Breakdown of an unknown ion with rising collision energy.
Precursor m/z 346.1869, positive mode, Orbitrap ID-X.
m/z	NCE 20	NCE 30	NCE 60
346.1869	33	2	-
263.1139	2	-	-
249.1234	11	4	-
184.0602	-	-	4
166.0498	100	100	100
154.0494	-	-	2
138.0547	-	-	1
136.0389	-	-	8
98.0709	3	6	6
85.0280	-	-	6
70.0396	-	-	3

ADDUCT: [M+H]+
FRAGMENTS: 249.1234 C13H17N2O3+; 166.0498 C8H8NO3+
FORMULA: C17H23N5O3
SMILES: CCn1cnnc1C1CCCCN1C(=O)c1ccc(OC)nc1OC
NAME: 3-[2-(4-ETHYL-4H-1,2,4-TRIAZOL-3-YL)PIPERIDINE-1-CARBONYL]-2,6-DIMETHOXYPYRIDINE
